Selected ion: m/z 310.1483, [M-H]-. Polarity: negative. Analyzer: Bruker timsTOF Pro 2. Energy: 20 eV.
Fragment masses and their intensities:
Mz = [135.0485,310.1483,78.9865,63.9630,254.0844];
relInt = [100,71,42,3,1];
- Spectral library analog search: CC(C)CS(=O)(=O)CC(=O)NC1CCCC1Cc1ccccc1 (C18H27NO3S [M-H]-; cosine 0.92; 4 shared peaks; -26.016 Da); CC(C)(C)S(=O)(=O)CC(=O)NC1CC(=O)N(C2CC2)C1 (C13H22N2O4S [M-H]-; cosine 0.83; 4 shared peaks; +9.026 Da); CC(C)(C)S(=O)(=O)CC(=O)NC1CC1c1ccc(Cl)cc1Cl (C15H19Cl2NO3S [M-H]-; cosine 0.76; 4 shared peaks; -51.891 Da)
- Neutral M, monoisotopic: 311.1555
- Candidate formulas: C16H25NO3S (+0.2 ppm), C14H27F2NS2 (+0.9 ppm), C12H27ClN3O2P (+8.5 ppm); 24 CHNOPSFCl formulas within 10 ppm
- Neutral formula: C16H25NO3S
- Detected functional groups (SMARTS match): amide; sulfone; benzene ring
- Tentative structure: c1c(C)cccc1C(C)(C)NC(=O)CS(=O)(=O)CC(C)C
